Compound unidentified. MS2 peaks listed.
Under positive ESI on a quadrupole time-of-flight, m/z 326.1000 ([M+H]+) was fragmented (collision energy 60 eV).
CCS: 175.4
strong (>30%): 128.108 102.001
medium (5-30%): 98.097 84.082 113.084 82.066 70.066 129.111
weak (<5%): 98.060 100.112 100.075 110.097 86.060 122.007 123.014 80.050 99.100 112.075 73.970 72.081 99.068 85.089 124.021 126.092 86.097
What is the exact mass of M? 325.0919
Identify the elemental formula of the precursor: C14H20N3O2S2+
For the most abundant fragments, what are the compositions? 128.108 C7H14NO+; 113.084 C6H11NO+; 100.112 C6H14N+; 98.097 C6H12N+; 98.060 C5H8NO+; 84.082 C5H10N+; 82.066 C5H8N+; 70.066 C4H8N+
Anything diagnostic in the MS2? 100.075 = methylene-morpholinium
Which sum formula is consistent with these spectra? C14H19N3O2S2
Rings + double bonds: 7
Which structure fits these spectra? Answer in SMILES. c1(SCCN2CCOC(C)C2)nnc(-c2sccc2C)o1
